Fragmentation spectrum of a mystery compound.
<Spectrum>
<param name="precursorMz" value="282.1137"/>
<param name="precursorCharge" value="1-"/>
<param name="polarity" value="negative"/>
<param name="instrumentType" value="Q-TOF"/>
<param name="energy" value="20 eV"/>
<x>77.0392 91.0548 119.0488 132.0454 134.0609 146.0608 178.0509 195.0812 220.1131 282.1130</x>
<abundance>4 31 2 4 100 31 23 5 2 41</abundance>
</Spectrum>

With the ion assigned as [M-H]-, the free molecule has mass 282.1137 + 1.0073 = 283.1210.
Of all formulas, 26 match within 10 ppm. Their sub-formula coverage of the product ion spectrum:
C17H17NO3 +0.5 ppm, 99%
C7H15F2N7O3 +1.9 ppm, 99%
C12H18ClN5O +3.5 ppm, 88%
C14H18FNO4 -3.6 ppm, 96%
Candidate C17H17NO3 preferred (+0.5 ppm, RDBE 10); candidates such as C7H15F2N7O3 achieve the same coverage only with more heteroatom kinds.
The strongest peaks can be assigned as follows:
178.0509 C9H8NO3-, loss of C8H8
146.0608 C9H8NO-, loss of C8H8O2
134.0609 C8H8NO-, loss of C9H8O2
132.0454 C8H6NO-, loss of C9H10O2
91.0548 C7H7-, loss of C10H9NO3
77.0392 C6H5-, loss of C11H11NO3
Fragments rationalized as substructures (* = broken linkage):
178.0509 *N(CC(=O)O)C(=O)c1ccccc1
91.0548 *Cc1ccccc1
Which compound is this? 2-[1-phenyl-N-(2-phenylethyl)formamido]acetic acid, C17H17NO3, SMILES O=C(O)CN(CCc1ccccc1)C(=O)c1ccccc1.
